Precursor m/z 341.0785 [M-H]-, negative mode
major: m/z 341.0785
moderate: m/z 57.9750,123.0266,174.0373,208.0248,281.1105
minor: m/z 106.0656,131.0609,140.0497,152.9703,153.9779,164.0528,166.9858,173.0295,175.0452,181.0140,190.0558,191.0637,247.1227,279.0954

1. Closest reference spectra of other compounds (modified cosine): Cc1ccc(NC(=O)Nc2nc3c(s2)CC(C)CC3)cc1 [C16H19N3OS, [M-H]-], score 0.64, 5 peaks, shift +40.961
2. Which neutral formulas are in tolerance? C18H18N2OS2 (-0.8 ppm), C14H15FN2O7 (-1.6 ppm), C15H19O7P (-3.1 ppm), C26H11F (+3.8 ppm), C12H15ClN6O4 (+4.2 ppm); 51 CHNOPSFCl formulas within 5 ppm
3. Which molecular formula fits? C18H18N2OS2
4. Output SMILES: O=c1c2c3c(sc2[nH]c(=S)n1-c1ccc(C)cc1)CCCCC3
5. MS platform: Orbitrap ID-X
6. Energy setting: stepped or merged NCE 20/60
